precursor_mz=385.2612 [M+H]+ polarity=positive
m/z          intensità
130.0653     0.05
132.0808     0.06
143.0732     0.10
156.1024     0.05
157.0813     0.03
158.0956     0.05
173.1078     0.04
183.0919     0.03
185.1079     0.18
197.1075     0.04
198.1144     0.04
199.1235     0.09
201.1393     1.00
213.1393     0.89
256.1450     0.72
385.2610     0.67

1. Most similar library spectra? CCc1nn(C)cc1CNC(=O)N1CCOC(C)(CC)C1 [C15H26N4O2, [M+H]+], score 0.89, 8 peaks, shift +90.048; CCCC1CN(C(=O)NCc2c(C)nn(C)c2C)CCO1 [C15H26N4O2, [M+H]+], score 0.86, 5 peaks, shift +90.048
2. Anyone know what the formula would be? C22H32N4O2
3. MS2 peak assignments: 256.1450 C15H18N3O+, 213.1393 C14H17N2+, 201.1393 C13H17N2+, 199.1235 C13H15N2+, 197.1075 C13H13N2+, 185.1079 C12H13N2+, 173.1078 C11H13N2+, 156.1024 C8H14NO2+
4. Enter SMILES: CCc1nn(-c2ccccc2)c(CC)c1CNC(=O)N1CC(C)C(C)(CO)C1
5. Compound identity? N-[(3,5-diethyl-1-phenyl-1H-pyrazol-4-yl)methyl]-3-(hydroxymethyl)-3,4-dimethylpyrrolidine-1-carboxamide
6. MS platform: Bruker timsTOF Pro 2
7. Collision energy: stepped 20/40/60 eV
8. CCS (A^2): 203.3
